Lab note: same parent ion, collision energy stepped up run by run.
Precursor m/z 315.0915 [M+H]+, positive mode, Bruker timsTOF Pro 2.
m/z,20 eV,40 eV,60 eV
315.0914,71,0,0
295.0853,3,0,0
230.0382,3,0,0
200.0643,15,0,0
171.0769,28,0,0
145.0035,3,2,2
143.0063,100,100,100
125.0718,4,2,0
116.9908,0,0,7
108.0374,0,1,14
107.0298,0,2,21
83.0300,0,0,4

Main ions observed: 200.0643 C10H12ClFN+, 171.0769 C7H11N2O3+, 143.0063 C7H5ClF+, 108.0374 C7H5F+, 107.0298 C7H4F+
What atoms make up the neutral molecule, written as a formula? C14H16ClFN2O3
What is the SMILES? OC(=O)CN1CCC(N(C)Cc2ccc(F)cc2Cl)C1=O
